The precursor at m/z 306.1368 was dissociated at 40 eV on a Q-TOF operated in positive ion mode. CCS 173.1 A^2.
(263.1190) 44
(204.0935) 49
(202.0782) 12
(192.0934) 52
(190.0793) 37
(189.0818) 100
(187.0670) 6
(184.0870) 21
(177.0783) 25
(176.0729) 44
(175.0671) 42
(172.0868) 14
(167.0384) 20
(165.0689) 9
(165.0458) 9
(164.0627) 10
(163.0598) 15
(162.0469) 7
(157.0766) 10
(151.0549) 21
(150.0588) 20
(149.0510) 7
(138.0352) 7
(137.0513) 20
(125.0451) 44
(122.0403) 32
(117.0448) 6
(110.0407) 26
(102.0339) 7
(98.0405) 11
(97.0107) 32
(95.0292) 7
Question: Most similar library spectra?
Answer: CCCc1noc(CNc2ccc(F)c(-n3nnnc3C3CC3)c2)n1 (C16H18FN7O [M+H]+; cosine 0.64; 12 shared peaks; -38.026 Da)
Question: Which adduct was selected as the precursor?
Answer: [M+H]+
Question: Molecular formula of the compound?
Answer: C14H16FN5O2
Question: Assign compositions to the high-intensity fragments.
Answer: 176.0729 C10H10NO2+, 138.0352 C7H5FNO+, 122.0403 C7H5FN+, 110.0407 C6H5FN+, 95.0292 C6H4F+
Question: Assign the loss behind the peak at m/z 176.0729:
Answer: C4H7FN4
Question: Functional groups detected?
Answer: amide; benzene ring; aryl fluoride
Question: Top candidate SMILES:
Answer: CCOCC(=O)Nc1cc(-n2nnnc2C2CC2)ccc1F
